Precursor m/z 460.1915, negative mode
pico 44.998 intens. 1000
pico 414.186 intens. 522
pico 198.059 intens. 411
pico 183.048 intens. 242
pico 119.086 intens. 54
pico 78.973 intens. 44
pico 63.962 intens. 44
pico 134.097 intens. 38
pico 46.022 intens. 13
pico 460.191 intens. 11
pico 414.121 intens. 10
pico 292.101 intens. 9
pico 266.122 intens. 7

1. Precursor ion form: [M+HCOO]-
2. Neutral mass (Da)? 415.1930
3. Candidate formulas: C22H29N3O3S (+0.8 ppm), C18H32ClF2NO5 (-1.0 ppm), C14H28ClF6N5 (-1.1 ppm), C14H25N9O6 (+1.2 ppm); 52 CHNOPSFCl formulas within 5 ppm
4. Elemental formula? C22H29N3O3S
5. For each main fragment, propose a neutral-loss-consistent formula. 414.186 C22H28N3O3S-; 198.059 C9H12NO2S-; 183.048 C9H11O2S-; 119.086 C9H11-; 78.973 HNO2S-
6. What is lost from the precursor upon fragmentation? CH2O2 (formic acid from the adduct) to 414.186
7. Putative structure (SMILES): Cc1cc(C)c(S(=O)(=O)N2CCC(C(=O)NCc3ccc(C)nc3)CC2)c(C)c1
8. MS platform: Orbitrap ID-X, MSn scans merged into one pseudo-MS2
9. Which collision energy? NCE 15/20/40/60 merged
